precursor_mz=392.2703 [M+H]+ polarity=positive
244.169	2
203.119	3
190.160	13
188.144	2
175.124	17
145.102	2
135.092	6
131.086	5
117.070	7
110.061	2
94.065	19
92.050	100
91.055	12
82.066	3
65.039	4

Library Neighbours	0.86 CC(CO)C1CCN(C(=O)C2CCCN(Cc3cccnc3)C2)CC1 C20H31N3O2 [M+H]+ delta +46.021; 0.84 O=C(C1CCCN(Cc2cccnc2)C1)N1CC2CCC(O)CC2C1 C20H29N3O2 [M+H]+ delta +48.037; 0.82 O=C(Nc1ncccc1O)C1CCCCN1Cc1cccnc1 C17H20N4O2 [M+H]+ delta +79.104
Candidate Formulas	C25H33N3O (+1.7 ppm), C17H34F5N3O (+2.1 ppm), C22H37N3OS (-6.9 ppm), C19H38FN3O2S (-9.8 ppm); 21 CHNOPSFCl formulas within 10 ppm
Formula	C25H33N3O
Diagnostic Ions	91.055 = benzyl/tropylium
Smiles	O=C(C1CCCN(Cc2cccnc2)C1)N1CCC(CCc2ccccc2)CC1
Instrument	Bruker timsTOF Pro 2
Collision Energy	60 eV
Ccs	208.2
